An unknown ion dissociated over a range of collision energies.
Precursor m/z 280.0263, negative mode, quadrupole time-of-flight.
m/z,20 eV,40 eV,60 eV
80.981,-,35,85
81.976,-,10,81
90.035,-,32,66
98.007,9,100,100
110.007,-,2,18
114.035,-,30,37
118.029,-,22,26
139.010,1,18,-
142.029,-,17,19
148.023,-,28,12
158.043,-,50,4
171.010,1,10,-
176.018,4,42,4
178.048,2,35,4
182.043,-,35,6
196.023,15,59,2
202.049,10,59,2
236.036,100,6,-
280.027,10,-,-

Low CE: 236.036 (C9H9F3NOS-) most intense. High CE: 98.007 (C4H4NS-) most intense.
- Adduct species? [M-H]-
- Annotate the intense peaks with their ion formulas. 236.036 C9H9F3NOS-; 196.023 C9H7FNOS-; 148.023 C8H6NS-; 139.010 C6H5NOS-; 110.007 C5H4NS-; 98.007 C4H4NS-; 80.981 C4HS-
- Formula: C10H10F3NO3S
- Which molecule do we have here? 5-(4,4,4-trifluoro-3-methylbutanamido)thiophene-3-carboxylic acid
- Annotation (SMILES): CC(CC(=O)Nc1cc(C(=O)O)cs1)C(F)(F)F
